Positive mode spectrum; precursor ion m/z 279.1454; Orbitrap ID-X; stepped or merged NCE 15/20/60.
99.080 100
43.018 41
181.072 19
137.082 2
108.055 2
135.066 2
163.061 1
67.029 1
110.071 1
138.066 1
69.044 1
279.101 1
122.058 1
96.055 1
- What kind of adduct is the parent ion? [M+H]+
- What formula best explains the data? C13H18N4O3
- Superclass/class: Organoheterocyclic compounds > Imidazopyrimidines
- Groups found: ketone, imidazole, pyrimidine
- Resolved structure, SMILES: CC(=O)CCCCOc1nc(=O)n(C)c2ncn(C)c12
